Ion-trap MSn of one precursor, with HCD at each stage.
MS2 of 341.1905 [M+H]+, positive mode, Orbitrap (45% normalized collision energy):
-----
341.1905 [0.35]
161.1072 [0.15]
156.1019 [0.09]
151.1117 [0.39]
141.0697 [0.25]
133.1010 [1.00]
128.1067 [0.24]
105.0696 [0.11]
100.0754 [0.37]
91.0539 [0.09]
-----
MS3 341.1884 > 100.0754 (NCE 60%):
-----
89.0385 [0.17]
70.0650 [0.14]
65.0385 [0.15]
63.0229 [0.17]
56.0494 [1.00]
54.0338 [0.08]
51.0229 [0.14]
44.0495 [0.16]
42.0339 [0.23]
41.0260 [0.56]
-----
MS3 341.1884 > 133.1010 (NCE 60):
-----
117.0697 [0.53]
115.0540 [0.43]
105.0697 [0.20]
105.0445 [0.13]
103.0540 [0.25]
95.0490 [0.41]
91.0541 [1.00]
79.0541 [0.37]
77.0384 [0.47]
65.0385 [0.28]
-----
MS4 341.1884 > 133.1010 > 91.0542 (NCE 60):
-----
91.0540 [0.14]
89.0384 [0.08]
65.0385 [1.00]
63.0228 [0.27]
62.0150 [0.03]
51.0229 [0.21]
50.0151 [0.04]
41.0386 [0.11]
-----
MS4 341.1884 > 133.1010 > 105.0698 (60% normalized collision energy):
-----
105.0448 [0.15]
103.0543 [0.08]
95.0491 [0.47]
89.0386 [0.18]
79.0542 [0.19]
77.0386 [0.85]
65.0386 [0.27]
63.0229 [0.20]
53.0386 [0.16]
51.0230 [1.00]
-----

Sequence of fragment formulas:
C17H29N2O3S+ -(C12H19NO2S)-> C5H10NO+
C17H29N2O3S+ -(C7H16N2O3S)-> C10H13+ -(C3H6)-> C7H7+
C17H29N2O3S+ -(C7H16N2O3S)-> C10H13+ -(C2H4)-> C8H9+
Elemental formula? C17H28N2O3S. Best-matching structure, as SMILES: Cc1cc(C)c(C)c(S(=O)(=O)NCCCN2CCOCC2)c1C.
